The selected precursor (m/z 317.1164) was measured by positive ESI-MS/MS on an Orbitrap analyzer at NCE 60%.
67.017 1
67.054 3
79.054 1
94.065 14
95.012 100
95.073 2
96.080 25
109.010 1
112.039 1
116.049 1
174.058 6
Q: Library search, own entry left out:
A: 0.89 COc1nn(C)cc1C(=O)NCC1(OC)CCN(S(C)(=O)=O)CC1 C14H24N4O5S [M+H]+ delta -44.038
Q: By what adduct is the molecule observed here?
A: [M+H]+
Q: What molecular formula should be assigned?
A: C13H20N2O5S
Q: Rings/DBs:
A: 5
Q: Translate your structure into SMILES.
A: COC1(CNC(=O)c2ccoc2)CCN(S(C)(=O)=O)CC1
